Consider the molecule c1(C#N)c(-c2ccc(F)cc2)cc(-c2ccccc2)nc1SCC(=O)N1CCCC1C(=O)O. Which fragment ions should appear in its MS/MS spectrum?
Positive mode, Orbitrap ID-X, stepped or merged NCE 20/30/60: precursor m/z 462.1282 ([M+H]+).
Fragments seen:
INTENSE: 347.0645,319.0699
MODERATE: 286.0900,318.0622,116.0703,70.0649,462.1280,273.0822
